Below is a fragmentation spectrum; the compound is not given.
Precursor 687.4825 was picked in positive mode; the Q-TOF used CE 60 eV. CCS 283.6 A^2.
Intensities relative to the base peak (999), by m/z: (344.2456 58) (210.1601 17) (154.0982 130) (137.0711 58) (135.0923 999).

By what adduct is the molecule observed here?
[2M+H]+
Neutral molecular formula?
C19H29N5O
Annotated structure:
CC(C)c1cc(C(=O)NC2CCCc3c2cnn3C)nn1C(C)(C)C
Which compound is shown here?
1-tert-butyl-N-(1-methyl-4,5,6,7-tetrahydro-1H-indazol-4-yl)-5-(propan-2-yl)-1H-pyrazole-3-carboxamide
